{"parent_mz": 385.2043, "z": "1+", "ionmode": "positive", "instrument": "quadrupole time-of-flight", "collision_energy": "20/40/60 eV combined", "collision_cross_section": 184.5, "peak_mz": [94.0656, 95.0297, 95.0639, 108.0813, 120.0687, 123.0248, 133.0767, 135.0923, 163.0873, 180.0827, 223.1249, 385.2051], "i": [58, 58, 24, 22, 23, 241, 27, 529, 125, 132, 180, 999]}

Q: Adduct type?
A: [M+H]+
Q: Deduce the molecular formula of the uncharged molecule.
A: C21H25FN4O2
Q: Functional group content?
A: amide, benzene ring, pyrazole, aryl fluoride
Q: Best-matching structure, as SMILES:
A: Cn1ncc2c1CC(C(=O)N1CCCN(C(=O)c3cccc(F)c3)CC1)CC2
Q: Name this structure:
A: 6-[4-(3-fluorobenzoyl)-1,4-diazepane-1-carbonyl]-1-methyl-4,5,6,7-tetrahydro-1H-indazole
